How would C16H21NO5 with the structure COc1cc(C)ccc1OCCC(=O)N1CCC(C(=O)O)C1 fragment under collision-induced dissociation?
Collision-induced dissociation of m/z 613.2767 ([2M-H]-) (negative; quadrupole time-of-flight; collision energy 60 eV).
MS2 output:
strong (>30%): 137.0616 [C8H9O2-] 168.0664 [C8H10NO3-] 122.0373 [C7H6O2-] 124.0772 [C7H10NO-]
medium (5-30%): 70.0290 [C3H4NO-]
Collision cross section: 240.5
